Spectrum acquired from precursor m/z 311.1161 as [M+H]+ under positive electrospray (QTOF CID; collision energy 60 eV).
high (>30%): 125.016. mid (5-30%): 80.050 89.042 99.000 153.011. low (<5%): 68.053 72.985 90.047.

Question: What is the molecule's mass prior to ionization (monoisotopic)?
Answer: 310.1084
Question: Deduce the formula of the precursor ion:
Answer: C15H20ClN2O3+
Question: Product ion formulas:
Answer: 153.011 C8H6ClO+; 125.016 C7H6Cl+; 90.047 C7H6+; 80.050 C5H6N+
Question: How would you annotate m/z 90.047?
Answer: C7H6+
Question: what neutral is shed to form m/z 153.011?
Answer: C7H14N2O2
Question: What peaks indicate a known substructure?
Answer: 125.016 = chlorobenzyl
Question: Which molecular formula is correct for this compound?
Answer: C15H19ClN2O3
Question: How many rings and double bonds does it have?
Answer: 7
Question: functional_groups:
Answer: amide; alcohol; benzene ring; piperidine; aryl chloride
Question: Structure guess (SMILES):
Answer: Cc1cc(Cl)ccc1C(=O)N1CCCC(O)(CC(N)=O)C1
